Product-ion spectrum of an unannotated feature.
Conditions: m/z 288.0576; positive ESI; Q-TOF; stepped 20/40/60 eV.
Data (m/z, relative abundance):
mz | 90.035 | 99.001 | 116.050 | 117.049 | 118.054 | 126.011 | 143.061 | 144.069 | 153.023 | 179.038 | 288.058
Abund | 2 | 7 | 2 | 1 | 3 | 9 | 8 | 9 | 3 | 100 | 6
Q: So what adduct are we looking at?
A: [M+H]+
Q: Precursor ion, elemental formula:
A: C11H15ClN3O2S+
Q: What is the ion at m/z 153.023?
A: C7H6ClN2+
Q: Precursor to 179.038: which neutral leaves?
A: C2H7NO2S
Q: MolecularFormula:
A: C11H14ClN3O2S
Q: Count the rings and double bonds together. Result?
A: 6
Q: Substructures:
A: sulfonamide; benzene ring; imidazole; aryl chloride
Q: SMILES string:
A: CC(c1nc2cc(Cl)ccc2[nH]1)N(C)S(C)(=O)=O
